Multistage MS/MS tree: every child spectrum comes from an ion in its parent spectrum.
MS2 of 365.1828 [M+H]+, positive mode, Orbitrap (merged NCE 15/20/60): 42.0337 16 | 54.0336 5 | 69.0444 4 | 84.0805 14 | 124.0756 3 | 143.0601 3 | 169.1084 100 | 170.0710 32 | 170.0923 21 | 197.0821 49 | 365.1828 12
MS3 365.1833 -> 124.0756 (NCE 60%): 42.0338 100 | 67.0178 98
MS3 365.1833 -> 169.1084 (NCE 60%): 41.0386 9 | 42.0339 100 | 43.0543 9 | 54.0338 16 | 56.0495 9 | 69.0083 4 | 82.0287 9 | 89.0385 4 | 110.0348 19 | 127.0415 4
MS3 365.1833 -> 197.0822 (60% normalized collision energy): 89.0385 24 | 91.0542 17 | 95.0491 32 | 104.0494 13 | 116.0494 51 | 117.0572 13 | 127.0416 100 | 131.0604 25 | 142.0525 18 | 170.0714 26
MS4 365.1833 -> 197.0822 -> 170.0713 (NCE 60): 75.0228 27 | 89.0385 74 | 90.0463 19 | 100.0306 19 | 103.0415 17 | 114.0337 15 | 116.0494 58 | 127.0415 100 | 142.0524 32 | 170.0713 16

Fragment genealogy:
C18H21N8O+ -(C11H8N4)-> C7H13N4O+
C18H21N8O+ -(C7H12N4O)-> C11H9N4+ -(CHN)-> C10H8N3+
1. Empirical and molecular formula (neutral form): C18H20N8O
2. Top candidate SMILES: c1cccc(-c2nn(C)c3n[nH]c(NC(=O)c4nnn(C(C)C)c4C)c23)c1
